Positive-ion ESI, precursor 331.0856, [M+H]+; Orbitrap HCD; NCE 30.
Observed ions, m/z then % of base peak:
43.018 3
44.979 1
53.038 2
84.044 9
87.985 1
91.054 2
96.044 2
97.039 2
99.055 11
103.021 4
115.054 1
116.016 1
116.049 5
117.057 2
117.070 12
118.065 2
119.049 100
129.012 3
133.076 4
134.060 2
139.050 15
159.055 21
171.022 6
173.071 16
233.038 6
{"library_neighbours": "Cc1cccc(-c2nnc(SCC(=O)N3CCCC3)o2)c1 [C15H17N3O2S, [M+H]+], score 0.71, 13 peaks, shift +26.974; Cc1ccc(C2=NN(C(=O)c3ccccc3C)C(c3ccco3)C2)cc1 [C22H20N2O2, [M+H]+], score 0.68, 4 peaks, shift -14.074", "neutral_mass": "330.0787", "candidate_formulas": "C15H14N4O3S (-1.0 ppm), C10H21Cl2N4O2P (+1.2 ppm), C15H11F5N2O (-2.5 ppm), C12H15FN4O4S (-4.5 ppm), C17H15ClF4 (-4.6 ppm); 41 CHNOPSFCl formulas within 5 ppm", "formula": "C15H14N4O3S", "fragments": "233.038 C11H9N2O2S+, 171.022 C6H7N2O2S+, 159.055 C9H7N2O+, 139.050 C6H7N2O2+, 133.076 C8H9N2+, 129.012 C4H5N2OS+, 99.055 C4H7N2O+, 84.044 C4H6NO+", "smiles": "c1c(NC(=O)CSc2nnc(-c3ccccc3C)o2)noc1C"}
